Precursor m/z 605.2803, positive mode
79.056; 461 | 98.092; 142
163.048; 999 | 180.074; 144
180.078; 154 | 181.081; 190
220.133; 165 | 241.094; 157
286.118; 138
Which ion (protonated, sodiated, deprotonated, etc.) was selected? [2M+H]+
What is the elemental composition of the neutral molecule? C13H17F3N4O
Identify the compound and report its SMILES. Cn1nc(CNC(=O)C2CC(N)C3CC23)cc1C(F)(F)F
Instrument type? Bruker timsTOF Pro 2
Energy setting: 60 eV
CCS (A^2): 245.3
